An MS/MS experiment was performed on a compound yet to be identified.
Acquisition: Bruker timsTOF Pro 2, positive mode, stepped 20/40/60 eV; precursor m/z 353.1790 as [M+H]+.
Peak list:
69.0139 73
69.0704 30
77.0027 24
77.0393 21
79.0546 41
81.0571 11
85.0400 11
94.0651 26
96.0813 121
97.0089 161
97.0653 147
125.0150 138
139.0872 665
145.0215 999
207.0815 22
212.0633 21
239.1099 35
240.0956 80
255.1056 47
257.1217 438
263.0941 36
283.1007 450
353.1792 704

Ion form [M+H]+; neutral M computed as 353.1790 - 1.0073 = 352.1717.
formula_candidates=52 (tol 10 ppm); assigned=C17H22F2N4O2; error=+1.8 ppm; rdbe=8
Main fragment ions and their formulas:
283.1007 C12H13F2N4O2+, loss of C5H10
257.1217 C11H15F2N4O+, loss of C6H8O
240.0956 C11H12F2N3O+, loss of C6H11NO
145.0215 C5H3F2N2O+, loss of C12H20N2O
125.0150 C5H2FN2O+, loss of C12H21FN2O
97.0653 C6H9O+, loss of C11H14F2N4O
96.0813 C6H10N+, loss of C11H13F2N3O2
Structural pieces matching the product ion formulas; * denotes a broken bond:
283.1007 *C(=O)N1CC2CCC(C1)N2C(=O)c1cc(C(F)F)[nH]n1
257.1217 *N1CC2CCC(C1)N2C(=O)c1cc(C(F)F)[nH]n1
240.0956 *CC1CCC(C*)N1C(=O)c1cc(C(F)F)[nH]n1
145.0215 *C(=O)c1cc(C(F)F)[nH]n1
The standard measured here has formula C17H22F2N4O2 and structure CC1(CC(=O)N2CC3CCC(C2)N3C(=O)c2cc(C(F)F)[nH]n2)CC1.
